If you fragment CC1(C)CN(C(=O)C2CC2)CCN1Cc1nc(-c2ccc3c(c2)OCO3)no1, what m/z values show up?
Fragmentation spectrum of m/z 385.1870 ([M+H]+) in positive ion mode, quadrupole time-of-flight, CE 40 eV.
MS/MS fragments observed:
98.0965 3 C6H12N+
112.0761 5 C6H10NO+
126.1155 2 C7H14N2+
127.1233 18 C7H15N2+
166.1231 100 C10H16NO+
195.1499 29 C11H19N2O+
314.1146 7 C16H16N3O4+
